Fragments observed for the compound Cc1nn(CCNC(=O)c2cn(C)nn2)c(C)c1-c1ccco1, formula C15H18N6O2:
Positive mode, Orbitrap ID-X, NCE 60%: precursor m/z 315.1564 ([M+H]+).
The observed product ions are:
# HIGH, above 30% of base peak
82.029
# MID, 5-30%
72.045 [C3H6NO+],44.050 [C2H6N+],189.103 [C11H13N2O+],153.078 [C6H9N4O+],125.071,120.081
# LOW, below 5%
79.054,133.053,56.050 [C3H6N+],133.077 [C8H9N2+],163.087 [C9H11N2O+],55.018 [C3H3O+],146.084 [C9H10N2+],54.034 [C3H4N+],161.108 [C10H13N2+]
